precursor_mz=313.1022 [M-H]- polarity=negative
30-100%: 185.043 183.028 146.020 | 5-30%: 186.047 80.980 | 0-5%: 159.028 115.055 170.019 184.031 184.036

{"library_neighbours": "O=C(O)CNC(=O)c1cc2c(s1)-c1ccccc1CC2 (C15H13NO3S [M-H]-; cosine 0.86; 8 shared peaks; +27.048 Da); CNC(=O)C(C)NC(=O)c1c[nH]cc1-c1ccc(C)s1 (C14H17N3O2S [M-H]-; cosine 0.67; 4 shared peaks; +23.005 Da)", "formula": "C17H18N2O2S", "precursor_ion": "C17H17N2O2S-", "groups": "amide, benzene ring, thiophene", "smiles": "CC(=O)NCCNC(=O)c1cc2c(s1)-c1ccccc1CC2", "name": "N-[2-({4H,5H-naphtho[1,2-b]thiophen-2-yl}formamido)ethyl]acetamide", "instrument": "Bruker timsTOF Pro 2", "collision_energy": "60 eV", "ccs": "182.1"}
